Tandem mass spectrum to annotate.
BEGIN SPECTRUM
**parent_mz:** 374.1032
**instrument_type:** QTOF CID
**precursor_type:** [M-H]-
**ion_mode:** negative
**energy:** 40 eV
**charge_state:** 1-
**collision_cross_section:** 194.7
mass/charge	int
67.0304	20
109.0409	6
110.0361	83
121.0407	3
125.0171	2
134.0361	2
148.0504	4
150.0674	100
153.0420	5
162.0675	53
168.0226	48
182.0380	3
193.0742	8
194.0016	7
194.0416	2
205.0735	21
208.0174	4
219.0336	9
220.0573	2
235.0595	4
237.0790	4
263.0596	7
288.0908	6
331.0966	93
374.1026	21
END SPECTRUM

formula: C17H18ClN5O3
smiles: Cc1ccc(Cl)cc1C(=O)N1CCC(NC(=O)c2cc(C(N)=O)[nH]n2)C1
